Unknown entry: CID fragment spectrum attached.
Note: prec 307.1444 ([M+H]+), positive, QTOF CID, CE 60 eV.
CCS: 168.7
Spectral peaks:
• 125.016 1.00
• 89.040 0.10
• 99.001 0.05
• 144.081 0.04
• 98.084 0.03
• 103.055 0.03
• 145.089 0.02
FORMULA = C14H19ClN6
SMILES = Cn1nnc(CN2CCN(Cc3cccc(Cl)c3)CC2)n1
